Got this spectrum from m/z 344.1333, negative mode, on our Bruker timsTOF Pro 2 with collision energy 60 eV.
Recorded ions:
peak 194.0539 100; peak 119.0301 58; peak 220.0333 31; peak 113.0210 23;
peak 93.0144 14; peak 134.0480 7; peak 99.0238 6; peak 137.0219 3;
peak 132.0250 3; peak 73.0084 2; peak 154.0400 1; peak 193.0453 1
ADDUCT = [M-H]-
FORMULA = C17H17F2N5O
GROUPS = amide, benzene ring, pyrazole, aryl fluoride
SMILES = Cc1nn(C)c(C)c1CC(=O)Nc1cc(-c2c(F)cccc2F)[nH]n1
